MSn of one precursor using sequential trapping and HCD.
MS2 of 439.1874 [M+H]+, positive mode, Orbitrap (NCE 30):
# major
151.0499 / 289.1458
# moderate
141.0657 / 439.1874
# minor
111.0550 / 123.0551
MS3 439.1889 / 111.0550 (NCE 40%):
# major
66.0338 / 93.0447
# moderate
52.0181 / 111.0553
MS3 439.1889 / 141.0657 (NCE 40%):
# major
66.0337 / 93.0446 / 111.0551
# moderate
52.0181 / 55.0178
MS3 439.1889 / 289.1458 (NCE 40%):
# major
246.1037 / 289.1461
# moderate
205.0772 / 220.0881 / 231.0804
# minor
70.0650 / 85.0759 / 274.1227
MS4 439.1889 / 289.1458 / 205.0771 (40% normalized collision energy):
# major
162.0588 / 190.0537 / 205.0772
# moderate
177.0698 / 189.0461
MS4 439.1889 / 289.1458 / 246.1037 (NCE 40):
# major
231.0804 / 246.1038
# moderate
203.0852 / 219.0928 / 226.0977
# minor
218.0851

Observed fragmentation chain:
C22H24FN6O3+, minus C17H17FN4O2 gives C5H7N2O+
C22H24FN6O3+, minus C7H6N2O2 gives C15H18FN4O+, minus C4H8N2 gives C11H10FN2O+
C22H24FN6O3+, minus C7H6N2O2 gives C15H18FN4O+, minus C2H5N gives C13H13FN3O+
Q: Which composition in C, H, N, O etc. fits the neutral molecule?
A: C22H23FN6O3
Q: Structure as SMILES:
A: COc1ccc(-c2ncnc(N3CCN(C(=O)Cn4cnc(C)cc4=O)CC3)c2F)cc1
